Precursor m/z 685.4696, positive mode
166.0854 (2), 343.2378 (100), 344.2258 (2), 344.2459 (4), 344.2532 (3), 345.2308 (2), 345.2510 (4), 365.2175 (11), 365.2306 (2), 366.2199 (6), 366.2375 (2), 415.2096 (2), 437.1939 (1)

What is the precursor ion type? [2M+H]+. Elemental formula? C21H30N2O2. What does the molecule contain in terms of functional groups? amide, benzene ring. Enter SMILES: Cc1noc(C)c1C(C)CC(=O)NCc1c(C)c(C)c(C)c(C)c1C. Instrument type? Bruker timsTOF Pro 2. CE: 20 eV. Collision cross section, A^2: 263.7.
